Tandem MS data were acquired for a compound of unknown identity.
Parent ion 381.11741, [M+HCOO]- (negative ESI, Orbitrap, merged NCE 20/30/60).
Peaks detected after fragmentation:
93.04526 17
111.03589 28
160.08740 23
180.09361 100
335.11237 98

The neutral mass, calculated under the [M+HCOO]- assumption, is 381.11741 - 44.9982 = 336.1192 Da.
Of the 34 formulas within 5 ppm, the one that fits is C16H15F3N4O (-1.8 ppm, RDBE 10).
Going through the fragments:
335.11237 C16H14F3N4O-, loss of formic acid from the adduct (CH2O2)
180.09361 C9H11FN3-, loss of C8H5F2NO3
160.08740 C9H10N3-, loss of C8H6F3NO3
111.03589 C5H4FN2-, loss of C12H12F2N2O3
93.04526 C5H5N2-, loss of C12H11F3N2O3
Q: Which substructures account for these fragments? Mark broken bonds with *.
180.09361 *N1CCN(c2ncccc2F)CC1
160.08740 *c1cccnc1N1CCN(*)CC1
111.03589 *N(*)c1ncccc1F
Taken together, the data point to c1c(F)cc(F)cc1NC(=O)N1CCN(c2ncccc2F)CC1 (C16H15F3N4O).
